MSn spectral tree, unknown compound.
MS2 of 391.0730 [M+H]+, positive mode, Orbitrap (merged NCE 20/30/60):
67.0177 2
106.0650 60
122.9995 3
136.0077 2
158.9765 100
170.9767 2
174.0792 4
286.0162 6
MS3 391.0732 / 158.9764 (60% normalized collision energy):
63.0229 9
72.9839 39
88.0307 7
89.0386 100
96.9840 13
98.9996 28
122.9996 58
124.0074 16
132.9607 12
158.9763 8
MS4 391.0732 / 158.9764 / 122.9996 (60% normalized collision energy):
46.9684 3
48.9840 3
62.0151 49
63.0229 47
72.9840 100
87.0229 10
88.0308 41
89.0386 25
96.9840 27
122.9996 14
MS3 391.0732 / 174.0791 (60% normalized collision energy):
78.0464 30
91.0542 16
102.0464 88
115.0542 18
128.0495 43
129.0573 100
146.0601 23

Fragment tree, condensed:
C18H17Cl2N4O2+, minus C11H12N4O2 gives C7H5Cl2+, minus ClH gives C7H4Cl+
{"formula": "C18H16Cl2N4O2", "smiles": "c1c(Cn2nnc(C(=O)Nc3ccc(CO)cc3)c2C)ccc(Cl)c1Cl", "name": "SCD inhibitor 1"}
